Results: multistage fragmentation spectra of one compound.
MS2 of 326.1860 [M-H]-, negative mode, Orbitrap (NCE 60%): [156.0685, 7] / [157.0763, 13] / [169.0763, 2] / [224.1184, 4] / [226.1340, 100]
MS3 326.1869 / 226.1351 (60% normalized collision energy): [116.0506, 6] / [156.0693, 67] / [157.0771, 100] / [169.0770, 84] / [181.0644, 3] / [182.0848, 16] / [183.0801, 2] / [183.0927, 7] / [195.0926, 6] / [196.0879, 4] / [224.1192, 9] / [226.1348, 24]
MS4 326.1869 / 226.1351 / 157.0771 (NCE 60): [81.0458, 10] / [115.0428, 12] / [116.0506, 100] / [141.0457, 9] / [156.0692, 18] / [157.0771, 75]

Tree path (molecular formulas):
C19H24N3O2-, minus C5H8O2 gives C14H16N3-, minus C4H7N gives C10H9N2-
Based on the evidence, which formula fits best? C19H25N3O2
Inferred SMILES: CC(C)(C)OC(=O)N1CCCC(c2ncc(-c3ccccc3)[nH]2)C1
Assigned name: tert-Butyl 3-(4-phenyl-1H-imidazol-2-yl)piperidine-1-carboxylate
